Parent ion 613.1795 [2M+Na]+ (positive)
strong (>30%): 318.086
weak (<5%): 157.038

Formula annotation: C16H13N3O3. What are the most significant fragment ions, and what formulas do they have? 318.086 C16H13N3NaO3+. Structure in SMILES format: Cc1ccn(Cc2nc(-c3ccco3)oc2C)c(=O)c1C#N. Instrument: Bruker timsTOF Pro 2. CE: stepped 20/40/60 eV. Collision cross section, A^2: 223.9.
